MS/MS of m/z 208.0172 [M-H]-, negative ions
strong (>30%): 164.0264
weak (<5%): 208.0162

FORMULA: C10H8ClNO2
SMILES: Cn1c(C(=O)O)c(Cl)c2ccccc21
INSTRUMENT: Orbitrap ID-X
COLLISION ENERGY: NCE 15/20/60 merged
